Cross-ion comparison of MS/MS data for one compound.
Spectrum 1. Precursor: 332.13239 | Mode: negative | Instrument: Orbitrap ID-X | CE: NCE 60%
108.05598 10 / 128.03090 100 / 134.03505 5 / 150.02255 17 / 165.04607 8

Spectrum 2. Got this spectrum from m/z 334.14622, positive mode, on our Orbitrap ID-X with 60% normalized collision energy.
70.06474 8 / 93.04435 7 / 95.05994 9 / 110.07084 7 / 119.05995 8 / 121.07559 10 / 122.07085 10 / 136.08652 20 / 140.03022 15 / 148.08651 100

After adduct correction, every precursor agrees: 333.1397 from 332.13239 as [M-H]-, 333.1389 from 334.14622 as [M+H]+.
Q: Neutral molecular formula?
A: C16H17F2N5O
Q: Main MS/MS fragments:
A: from the [M+H]+ precursor, 148.08651 C8H10N3+, 140.03022 C7H4F2N+, 136.08652 C7H10N3+, 122.07085 C6H8N3+, 121.07559 C7H9N2+
Q: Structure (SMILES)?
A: Cc1ccc(N2CC(N(C)C(=O)Nc3c(F)cccc3F)C2)nn1
